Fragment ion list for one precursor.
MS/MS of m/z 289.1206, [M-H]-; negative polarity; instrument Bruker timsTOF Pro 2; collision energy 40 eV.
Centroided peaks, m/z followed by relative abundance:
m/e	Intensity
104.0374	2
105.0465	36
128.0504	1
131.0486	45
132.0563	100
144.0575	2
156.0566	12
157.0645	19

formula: C16H14N6
groups: aniline nitrogen, benzene ring, pyridine, pyrazole
smiles: c1cncc(-c2n[nH]cc2CNc2ccc3[nH]ncc3c2)c1
name: N-{[3-(pyridin-3-yl)-1H-pyrazol-4-yl]methyl}-1H-indazol-5-amine
